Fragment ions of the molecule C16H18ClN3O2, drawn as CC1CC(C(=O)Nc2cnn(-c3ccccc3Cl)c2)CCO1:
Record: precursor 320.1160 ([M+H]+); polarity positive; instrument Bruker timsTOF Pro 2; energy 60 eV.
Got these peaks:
# high [> 30 %]
79.055 81.070 111.000 131.061 132.069 138.011
# mid [5–30 %]
75.023 77.039 104.050 105.057 140.027 142.052 150.012 158.072 159.080
# low [≤ 5 %]
123.000 130.054 165.024
Collision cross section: 180.1
